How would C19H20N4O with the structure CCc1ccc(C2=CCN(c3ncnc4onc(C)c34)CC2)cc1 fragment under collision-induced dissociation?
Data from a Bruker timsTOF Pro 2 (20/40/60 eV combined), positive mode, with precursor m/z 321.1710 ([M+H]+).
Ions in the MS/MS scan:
strong (>30%): 163.0624 321.1722
medium (5-30%): 82.0302 107.0245 109.0403 136.0513 171.1177 290.1299
weak (<5%): 128.0629 184.1132 261.0908
Collision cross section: 184.8
